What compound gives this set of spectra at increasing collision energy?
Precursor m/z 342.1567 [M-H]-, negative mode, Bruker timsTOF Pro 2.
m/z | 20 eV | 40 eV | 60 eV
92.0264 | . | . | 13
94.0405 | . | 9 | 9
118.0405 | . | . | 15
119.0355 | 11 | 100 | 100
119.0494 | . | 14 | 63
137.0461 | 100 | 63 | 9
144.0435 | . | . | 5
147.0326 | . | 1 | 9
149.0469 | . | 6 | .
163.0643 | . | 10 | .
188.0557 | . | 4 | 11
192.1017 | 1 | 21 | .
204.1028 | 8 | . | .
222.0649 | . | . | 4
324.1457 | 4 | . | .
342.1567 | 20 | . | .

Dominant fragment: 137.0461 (C5H5N4O-) at low energy, 119.0355 (C5H3N4-) at high energy.
Determine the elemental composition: C17H21N5O3
Canonical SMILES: CCOc1ccc(CC(CNC(=O)c2nccnc2N)C(N)=O)cc1
